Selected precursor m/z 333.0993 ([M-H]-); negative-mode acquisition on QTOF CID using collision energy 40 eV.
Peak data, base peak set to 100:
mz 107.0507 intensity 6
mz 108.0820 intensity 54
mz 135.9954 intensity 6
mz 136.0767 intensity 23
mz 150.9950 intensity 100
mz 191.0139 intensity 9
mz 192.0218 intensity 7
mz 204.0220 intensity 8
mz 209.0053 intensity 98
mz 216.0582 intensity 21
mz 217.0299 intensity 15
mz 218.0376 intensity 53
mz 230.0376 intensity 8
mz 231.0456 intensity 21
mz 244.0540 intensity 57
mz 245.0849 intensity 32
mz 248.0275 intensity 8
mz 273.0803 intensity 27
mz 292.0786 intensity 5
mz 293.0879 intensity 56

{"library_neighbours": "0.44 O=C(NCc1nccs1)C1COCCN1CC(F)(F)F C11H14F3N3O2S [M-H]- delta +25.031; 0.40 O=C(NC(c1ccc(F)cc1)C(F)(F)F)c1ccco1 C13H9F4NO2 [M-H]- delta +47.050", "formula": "C15H18ClF3N2O", "groups": "amide; secondary amine; benzene ring; piperidine; trifluoromethyl; aryl chloride", "smiles": "O=C(CC1CCNCC1)NC(c1ccc(Cl)cc1)C(F)(F)F"}
